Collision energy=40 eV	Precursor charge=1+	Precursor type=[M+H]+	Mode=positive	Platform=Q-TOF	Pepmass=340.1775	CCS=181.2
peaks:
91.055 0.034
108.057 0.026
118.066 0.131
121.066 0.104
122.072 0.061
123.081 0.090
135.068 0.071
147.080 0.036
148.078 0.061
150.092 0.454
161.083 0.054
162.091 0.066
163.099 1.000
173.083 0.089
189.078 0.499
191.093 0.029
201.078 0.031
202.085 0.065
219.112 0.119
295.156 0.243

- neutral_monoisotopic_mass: 339.1695
- Product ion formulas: 295.156 C17H19N4O+; 189.078 C9H9N4O+; 163.099 C8H11N4+; 150.092 C9H12NO+; 118.066 C8H8N+
- Which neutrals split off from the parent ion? CH3NO (formamide (or NH3 + CO)) to 295.156
- Proposed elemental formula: C18H21N5O2
- Determine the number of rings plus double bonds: 11
- Which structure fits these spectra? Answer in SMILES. c1(NC(=O)C(N)Cc2cccc(OC)c2)cnc2c(c1)c(C)nn2C
